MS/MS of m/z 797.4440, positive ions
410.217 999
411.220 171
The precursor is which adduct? [2M+Na]+. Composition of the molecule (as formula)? C20H29N5O3. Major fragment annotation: 410.217 C20H29N5NaO3+. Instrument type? Bruker timsTOF Pro 2. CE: 40 eV. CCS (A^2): 283.4.
